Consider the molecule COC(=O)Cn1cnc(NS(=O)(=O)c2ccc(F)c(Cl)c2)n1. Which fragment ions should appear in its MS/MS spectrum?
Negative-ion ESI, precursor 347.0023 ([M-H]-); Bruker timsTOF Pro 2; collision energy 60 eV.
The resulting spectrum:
ABUNDANT (30-100%) | 128.9914 192.9531
LESS ABUNDANT (5-30%) | 133.0202 168.9974 174.0350 209.0047 232.9582 272.9658
